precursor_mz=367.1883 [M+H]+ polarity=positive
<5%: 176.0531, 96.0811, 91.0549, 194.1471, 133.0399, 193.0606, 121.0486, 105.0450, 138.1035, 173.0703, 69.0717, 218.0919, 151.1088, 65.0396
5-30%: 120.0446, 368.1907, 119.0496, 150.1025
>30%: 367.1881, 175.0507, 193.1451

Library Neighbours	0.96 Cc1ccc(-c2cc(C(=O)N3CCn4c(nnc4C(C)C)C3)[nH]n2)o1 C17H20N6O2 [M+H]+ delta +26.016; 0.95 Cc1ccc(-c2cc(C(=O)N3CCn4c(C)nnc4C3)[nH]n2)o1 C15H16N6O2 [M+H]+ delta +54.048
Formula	C19H22N6O2
Fragments	193.1451 C10H17N4+; 175.0507 C9H7N2O2+; 150.1025 C8H12N3+
Groups	amide, furan, pyrazole
Smiles	Cc1ccc(-c2cc(C(=O)N3CCn4c(nnc4C4CCCC4)C3)[nH]n2)o1
Name	5-{3-cyclopentyl-5H,6H,7H,8H-[1,2,4]triazolo[4,3-a]pyrazine-7-carbonyl}-3-(5-methylfuran-2-yl)-1H-pyrazole
Instrument	Bruker timsTOF Pro 2
Collision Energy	20/40/60 eV combined
Ccs	199.0
